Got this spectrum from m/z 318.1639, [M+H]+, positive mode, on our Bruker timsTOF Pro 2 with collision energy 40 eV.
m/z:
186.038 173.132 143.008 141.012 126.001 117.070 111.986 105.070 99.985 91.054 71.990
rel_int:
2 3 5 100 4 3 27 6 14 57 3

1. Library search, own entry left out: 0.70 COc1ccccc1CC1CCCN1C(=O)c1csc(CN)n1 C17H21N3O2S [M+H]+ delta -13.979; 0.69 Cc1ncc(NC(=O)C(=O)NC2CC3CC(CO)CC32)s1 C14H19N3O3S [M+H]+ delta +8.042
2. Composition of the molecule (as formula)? C17H23N3OS
3. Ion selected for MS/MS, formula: C17H24N3OS+
4. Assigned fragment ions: 141.012 C5H5N2OS+, 111.986 C4H2NOS+, 91.054 C7H7+
5. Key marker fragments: 91.054 = benzyl/tropylium
6. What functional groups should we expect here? amide; primary amine; benzene ring; thiazole
7. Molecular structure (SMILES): CCCC(CCc1ccccc1)NC(=O)c1csc(CN)n1
